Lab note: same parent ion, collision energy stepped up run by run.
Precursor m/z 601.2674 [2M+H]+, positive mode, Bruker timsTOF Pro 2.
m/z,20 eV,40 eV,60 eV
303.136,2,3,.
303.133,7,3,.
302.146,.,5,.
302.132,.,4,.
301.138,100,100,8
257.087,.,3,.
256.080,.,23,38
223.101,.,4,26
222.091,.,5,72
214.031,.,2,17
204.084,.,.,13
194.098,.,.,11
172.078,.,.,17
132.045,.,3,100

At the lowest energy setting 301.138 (C17H21N2OS+) is the base peak; at the highest, 132.045 (C8H6NO+) is.
{"formula": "C17H20N2OS", "smiles": "N(C(=O)c1sccc1C1CC1)c1cccc(CN(C)C)c1"}
